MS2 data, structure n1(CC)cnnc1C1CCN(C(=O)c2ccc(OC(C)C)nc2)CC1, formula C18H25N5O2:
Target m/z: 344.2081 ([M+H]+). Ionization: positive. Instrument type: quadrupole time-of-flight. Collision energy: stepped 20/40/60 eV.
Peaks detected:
Big peaks, above 30% of base peak: 181.1458 [C9H17N4+] 302.1620 [C15H20N5O2+] 122.0243 [C6H4NO2+] 344.2093 [C18H26N5O2+]
Mid-size peaks, 5-30%: 94.0293 [C5H4NO+] 207.1251 [C10H15N4O+] 164.0718 [C9H10NO2+] 164.1190 [C9H14N3+]
Small peaks, below 5%: 179.1301 [C9H15N4+] 136.0877 [C7H10N3+] 82.0658 [C5H8N+] 98.0717 [C4H8N3+] 153.1142 [C7H13N4+]
Ion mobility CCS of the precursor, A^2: 189.7
